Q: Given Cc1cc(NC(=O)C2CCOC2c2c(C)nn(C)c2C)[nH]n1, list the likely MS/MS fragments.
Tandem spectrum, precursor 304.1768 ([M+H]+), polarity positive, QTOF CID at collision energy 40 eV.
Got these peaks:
176.083 100 C9H10N3O+
124.051 87 C5H6N3O+
111.092 49 C6H11N2+
148.088 43 C8H10N3+
98.072 39 C4H8N3+
97.029 27 C5H5O2+
123.092 14 C7H11N2+
181.134 13 C10H17N2O+
207.113 13 C11H15N2O2+
151.124 12 C9H15N2+
166.098 12 C8H12N3O+
137.108 11 C8H13N2+
161.108 10 C10H13N2+
179.119 10 C10H15N2O+
96.045 8 C5H6NO+
108.057 7 C5H6N3+
158.072 7 C9H8N3+
126.067 6 C5H8N3O+
121.077 5 C7H9N2+
96.057 4 C4H6N3+
